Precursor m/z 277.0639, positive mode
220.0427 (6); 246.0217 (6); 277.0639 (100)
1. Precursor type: [M+H]+
2. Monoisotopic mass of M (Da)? 276.0569
3. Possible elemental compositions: C13H12N2O3S (-0.9 ppm), C11H14FO5P (+1.2 ppm), C10H16ClF3OS (+1.4 ppm), C16H8F4 (+1.5 ppm), C14H5FN6 (+2.4 ppm); 26 CHNOPSFCl formulas within 5 ppm
4. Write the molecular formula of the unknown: C13H12N2O3S
5. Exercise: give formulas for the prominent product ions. 246.0217 C12H8NO3S+, 220.0427 C11H10NO2S+
6. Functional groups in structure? carboxylic acid; amide; benzene ring; thiazole
7. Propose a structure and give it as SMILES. CNC(=O)c1sc(-c2cccc(C(=O)O)c2)nc1C
8. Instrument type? Orbitrap ID-X
9. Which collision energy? 20% (normalized)
